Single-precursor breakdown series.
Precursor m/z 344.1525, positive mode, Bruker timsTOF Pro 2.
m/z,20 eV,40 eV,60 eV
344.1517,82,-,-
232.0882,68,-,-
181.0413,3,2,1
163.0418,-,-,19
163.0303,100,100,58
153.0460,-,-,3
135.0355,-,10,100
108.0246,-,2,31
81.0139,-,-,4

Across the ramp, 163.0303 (C8H4FN2O+) is the base peak at the low end and 135.0355 (C7H4FN2+) at the high end.
So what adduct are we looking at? [M+H]+
What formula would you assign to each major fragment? 232.0882 C12H11FN3O+, 163.0303 C8H4FN2O+, 135.0355 C7H4FN2+
Suggest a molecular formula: C17H18FN5O2
What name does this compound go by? 6-fluoro-4-{2-[5-(propan-2-yl)-1,2,4-oxadiazol-3-yl]pyrrolidine-1-carbonyl}-1H-1,3-benzodiazole
Assigned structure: CC(C)c1nc(C2CCCN2C(=O)c2cc(F)cc3[nH]cnc23)no1
